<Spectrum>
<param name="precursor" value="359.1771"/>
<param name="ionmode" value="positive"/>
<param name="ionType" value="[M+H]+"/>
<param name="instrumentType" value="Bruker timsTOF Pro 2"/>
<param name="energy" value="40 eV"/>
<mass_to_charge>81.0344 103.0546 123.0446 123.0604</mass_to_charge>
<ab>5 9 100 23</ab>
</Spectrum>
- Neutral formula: C20H23FN2O3
- What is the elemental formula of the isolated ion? C20H24FN2O3+
- Identify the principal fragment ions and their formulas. 123.0604 C8H8F+; 123.0446 C7H7O2+; 103.0546 C8H7+
- Substructures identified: amide; benzene ring; piperazine; furan; aryl fluoride
- Structure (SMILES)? Cc1cc(C(=O)N2CCN(C(=O)C(C)c3ccccc3F)CC2)c(C)o1
